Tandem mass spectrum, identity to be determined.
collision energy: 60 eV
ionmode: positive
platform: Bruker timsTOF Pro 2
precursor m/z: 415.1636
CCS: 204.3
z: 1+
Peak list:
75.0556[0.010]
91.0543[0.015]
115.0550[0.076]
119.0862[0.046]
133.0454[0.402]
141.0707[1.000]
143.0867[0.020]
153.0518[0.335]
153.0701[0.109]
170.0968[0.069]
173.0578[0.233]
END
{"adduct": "[M+H]+", "formula": "C23H21F3N2O2", "smiles": "C(=O)(CNC(=O)Cc1cccc2ccccc12)NC(C)c1cccc(C(F)(F)F)c1"}
